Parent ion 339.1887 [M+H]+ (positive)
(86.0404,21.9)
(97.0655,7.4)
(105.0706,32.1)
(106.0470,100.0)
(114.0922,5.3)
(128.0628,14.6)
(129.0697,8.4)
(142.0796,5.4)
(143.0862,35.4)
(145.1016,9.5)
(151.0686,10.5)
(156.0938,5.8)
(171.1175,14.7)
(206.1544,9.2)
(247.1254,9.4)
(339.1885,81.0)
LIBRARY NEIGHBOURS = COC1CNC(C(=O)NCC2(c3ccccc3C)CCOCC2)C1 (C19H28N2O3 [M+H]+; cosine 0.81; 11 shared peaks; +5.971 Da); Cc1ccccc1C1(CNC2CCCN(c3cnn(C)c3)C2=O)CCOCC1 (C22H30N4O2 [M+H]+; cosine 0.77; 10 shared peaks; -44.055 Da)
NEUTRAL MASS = 338.1806
FORMULA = C18H24F2N2O2
SMILES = Cc1ccccc1C1(CNC(=O)C2CC(F)(F)CN2)CCOCC1
NAME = 4,4-difluoro-N-{[4-(2-methylphenyl)oxan-4-yl]methyl}pyrrolidine-2-carboxamide
INSTRUMENT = Bruker timsTOF Pro 2
COLLISION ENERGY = stepped 20/40/60 eV
CCS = 178.8
